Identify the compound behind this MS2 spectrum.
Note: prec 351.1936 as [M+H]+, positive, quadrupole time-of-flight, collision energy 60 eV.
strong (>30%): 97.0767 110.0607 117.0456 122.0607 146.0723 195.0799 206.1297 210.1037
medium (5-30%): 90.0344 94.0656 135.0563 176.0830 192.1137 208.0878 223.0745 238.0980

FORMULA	C19H22N6O
SMILES	Cc1nc(N2CCC(c3cc(O)nc(N4CCCC4)n3)C2)ccc1C#N
